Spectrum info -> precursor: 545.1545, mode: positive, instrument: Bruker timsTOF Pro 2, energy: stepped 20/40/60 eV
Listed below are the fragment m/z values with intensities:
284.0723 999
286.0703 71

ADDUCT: [2M+Na]+
FORMULA: C14H15NO2S
RDBE: 8
